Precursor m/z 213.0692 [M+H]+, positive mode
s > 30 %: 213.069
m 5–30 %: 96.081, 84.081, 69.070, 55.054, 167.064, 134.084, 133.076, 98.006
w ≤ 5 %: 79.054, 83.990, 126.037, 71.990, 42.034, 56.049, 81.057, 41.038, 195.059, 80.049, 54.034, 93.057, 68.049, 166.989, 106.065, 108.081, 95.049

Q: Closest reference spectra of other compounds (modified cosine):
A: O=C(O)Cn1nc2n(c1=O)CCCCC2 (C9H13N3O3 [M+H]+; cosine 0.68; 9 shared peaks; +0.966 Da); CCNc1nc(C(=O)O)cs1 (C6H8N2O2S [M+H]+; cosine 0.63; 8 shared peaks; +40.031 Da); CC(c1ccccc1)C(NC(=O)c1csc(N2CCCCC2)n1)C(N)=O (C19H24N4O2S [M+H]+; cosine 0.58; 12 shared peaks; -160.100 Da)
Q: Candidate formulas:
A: C9H12N2O2S (-0.1 ppm), C8H14ClFO3 (+1.8 ppm), C9H9F5 (-2.4 ppm), C7H14FO4P (+2.6 ppm), C17H8 (-3.2 ppm); 7 CHNOPSFCl formulas within 5 ppm
Q: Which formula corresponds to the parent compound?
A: C9H12N2O2S
Q: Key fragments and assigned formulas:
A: 167.064 C8H11N2S+; 84.081 C5H10N+; 83.990 C3H2NS+; 69.070 C5H9+; 55.054 C4H7+
Q: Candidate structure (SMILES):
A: O=C(O)c1csc(N2CCCCC2)n1
Q: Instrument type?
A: Orbitrap ID-X, MSn scans merged into one pseudo-MS2
Q: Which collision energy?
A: stepped or merged NCE 20/40/45/60
